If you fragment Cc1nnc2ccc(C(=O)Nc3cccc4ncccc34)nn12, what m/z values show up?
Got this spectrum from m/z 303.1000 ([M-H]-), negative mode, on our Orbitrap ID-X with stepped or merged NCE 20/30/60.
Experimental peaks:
Product m/z;Int.
64.0187;6
106.0405;8
133.0515;100
303.1000;26
